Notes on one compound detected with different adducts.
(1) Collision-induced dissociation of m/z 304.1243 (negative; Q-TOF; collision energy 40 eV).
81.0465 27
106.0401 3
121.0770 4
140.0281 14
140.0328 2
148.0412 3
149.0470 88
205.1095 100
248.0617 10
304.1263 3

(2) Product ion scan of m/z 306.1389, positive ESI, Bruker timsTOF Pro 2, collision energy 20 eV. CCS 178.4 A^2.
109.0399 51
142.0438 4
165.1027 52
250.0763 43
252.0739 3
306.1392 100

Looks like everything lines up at 305.1316 from 304.1243 as [M-H]-, 305.1316 from 306.1389 as [M+H]+ neutral.
FORMULA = C14H19N5OS
FRAGMENTS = from the [M+H]+ precursor, 250.0763 C10H12N5OS+; 165.1027 C9H13N2O+; 142.0438 C5H8N3S+; 109.0399 C5H5N2O+
SMILES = Cc1c(C(=O)Nc2nnc(C3CC3)s2)cnn1C(C)(C)C
